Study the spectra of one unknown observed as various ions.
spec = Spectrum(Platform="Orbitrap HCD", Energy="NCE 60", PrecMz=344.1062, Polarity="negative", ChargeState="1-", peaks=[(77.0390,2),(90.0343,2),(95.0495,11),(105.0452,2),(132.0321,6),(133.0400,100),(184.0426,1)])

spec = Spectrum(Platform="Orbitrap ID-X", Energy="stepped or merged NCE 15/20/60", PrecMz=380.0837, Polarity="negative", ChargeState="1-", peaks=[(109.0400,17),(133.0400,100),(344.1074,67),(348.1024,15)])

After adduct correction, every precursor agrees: 345.1135 from 344.1062 as [M-H]-; 345.1143 from 380.0837 as [M+Cl]-.
1. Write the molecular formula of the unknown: C17H19N3O3S
2. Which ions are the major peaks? from the [M+Cl]- precursor, 344.1074 C17H18N3O3S-
3. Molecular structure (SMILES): Cc1ccc(S(=O)(=O)NCCn2cc(-c3ccco3)cn2)cc1C
